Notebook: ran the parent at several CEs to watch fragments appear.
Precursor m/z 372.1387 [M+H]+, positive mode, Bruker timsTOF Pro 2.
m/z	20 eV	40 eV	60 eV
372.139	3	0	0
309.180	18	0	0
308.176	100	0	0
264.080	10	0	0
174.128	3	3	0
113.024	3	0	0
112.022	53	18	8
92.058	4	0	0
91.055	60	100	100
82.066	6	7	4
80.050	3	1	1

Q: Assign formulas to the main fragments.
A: 264.080 C12H14N3O2S+, 112.022 C5H6NS+, 91.055 C7H7+
Q: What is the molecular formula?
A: C19H21N3O3S
Q: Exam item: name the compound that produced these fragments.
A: 1-(1-phenylmethanesulfonylpiperidin-4-yl)-2,3-dihydro-1H-1,3-benzodiazol-2-one
Q: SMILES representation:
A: c1cccc2[nH]c(=O)n(C3CCN(S(=O)(=O)Cc4ccccc4)CC3)c12
